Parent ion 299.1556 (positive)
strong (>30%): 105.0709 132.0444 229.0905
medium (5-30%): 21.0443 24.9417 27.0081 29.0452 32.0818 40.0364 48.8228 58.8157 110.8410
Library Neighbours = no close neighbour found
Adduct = [M+H]+
Neutral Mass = 298.1481
Candidate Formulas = C10H21ClF2N6 (-0.4 ppm), C18H19FN2O (+0.6 ppm), C13H22N4O2S (+6.6 ppm), C18H22N2S (-6.9 ppm), C8H23ClN8S (+9.5 ppm); 27 CHNOPSFCl formulas within 10 ppm
Formula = C18H19FN2O
Fragments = 229.0905 C14H12FNO+; 132.0444 C8H6NO+
Groups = amide, primary amine, benzene ring, aryl fluoride
Smiles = NCc1cccc(NC(=O)C2(c3ccc(F)cc3)CCC2)c1
Name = N-[3-(aminomethyl)phenyl]-1-(4-fluorophenyl)cyclobutane-1-carboxamide
Instrument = Bruker timsTOF Pro 2
Collision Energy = 40 eV
Ccs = 245.3
